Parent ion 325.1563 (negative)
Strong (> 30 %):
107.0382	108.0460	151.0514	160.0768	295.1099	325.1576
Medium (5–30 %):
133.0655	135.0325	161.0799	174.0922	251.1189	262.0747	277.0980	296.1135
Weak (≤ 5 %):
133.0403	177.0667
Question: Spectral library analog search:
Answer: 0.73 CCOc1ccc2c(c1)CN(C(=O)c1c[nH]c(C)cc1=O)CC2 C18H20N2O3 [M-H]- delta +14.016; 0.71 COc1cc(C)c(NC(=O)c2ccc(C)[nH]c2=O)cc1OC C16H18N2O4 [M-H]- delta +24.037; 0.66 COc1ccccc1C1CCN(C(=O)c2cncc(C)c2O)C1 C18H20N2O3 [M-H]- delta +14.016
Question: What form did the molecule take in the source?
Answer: [M-H]-
Question: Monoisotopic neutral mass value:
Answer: 326.1630
Question: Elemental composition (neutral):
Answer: C19H22N2O3
Question: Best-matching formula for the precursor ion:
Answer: C19H21N2O3-
Question: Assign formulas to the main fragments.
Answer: 295.1099 C17H15N2O3-; 160.0768 C10H10NO-; 151.0514 C7H7N2O2-; 108.0460 C6H6NO-; 107.0382 C6H5NO-
Question: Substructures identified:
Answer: amide, methoxy, benzene ring, pyridine
Question: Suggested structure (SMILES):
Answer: COc1ccc2c(c1)CC(C)N(C(=O)c1c[nH]c(C)cc1=O)C2C
Question: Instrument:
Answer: Bruker timsTOF Pro 2
Question: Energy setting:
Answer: 40 eV
Question: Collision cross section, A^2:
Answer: 184.1
